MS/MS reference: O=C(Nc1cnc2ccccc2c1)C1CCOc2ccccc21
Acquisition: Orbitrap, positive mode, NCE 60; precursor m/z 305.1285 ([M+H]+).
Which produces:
m/z 79.0541 intensidad 5 | m/z 91.0541 intensidad 4 | m/z 103.0541 intensidad 3 | m/z 105.0697 intensidad 63 | m/z 117.0572 intensidad 16 | m/z 118.0650 intensidad 16 | m/z 128.0493 intensidad 4 | m/z 130.0652 intensidad 2 | m/z 131.0490 intensidad 4 | m/z 133.0647 intensidad 40 | m/z 144.0681 intensidad 26 | m/z 145.0759 intensidad 100 | m/z 146.0599 intensidad 8 | m/z 171.0554 intensidad 41 | m/z 184.0632 intensidad 2 | m/z 199.0867 intensidad 4 | m/z 232.0758 intensidad 10 | m/z 232.1001 intensidad 4 | m/z 249.1024 intensidad 19
